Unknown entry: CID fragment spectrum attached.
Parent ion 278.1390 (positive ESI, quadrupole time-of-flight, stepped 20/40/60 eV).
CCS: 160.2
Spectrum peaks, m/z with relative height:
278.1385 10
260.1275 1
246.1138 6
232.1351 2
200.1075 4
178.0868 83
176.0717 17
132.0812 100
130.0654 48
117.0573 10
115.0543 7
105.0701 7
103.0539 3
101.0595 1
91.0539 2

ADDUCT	[M+H]+
NEUTRAL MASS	277.1314
PRECURSOR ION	C15H20NO4+
FRAGMENTS	178.0868 C10H12NO2+, 132.0812 C9H10N+, 130.0654 C9H8N+
FORMULA	C15H19NO4
RDBE	7
GROUPS	carboxylic acid, amide, methoxy, benzene ring
SMILES	COC(C)CC(=O)N1Cc2ccccc2CC1C(=O)O
